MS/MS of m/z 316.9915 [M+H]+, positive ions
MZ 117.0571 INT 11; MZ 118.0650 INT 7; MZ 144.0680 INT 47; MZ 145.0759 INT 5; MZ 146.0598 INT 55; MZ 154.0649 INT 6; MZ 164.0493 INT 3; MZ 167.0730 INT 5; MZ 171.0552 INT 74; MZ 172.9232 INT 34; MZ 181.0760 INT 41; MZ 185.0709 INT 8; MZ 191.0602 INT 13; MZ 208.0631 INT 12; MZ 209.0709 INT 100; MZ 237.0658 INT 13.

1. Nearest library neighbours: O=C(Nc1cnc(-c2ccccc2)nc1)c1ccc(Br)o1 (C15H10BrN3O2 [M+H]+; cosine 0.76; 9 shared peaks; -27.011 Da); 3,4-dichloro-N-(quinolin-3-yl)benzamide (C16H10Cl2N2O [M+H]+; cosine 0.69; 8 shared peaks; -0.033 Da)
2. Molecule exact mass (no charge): 315.9847
3. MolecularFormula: C14H9BrN2O2
4. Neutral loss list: BrH (hydrogen bromide) to 237.0658
5. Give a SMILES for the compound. c1cc(NC(=O)c2ccc(Br)o2)c2cccnc2c1
6. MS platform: Orbitrap ID-X
7. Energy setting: NCE 60%
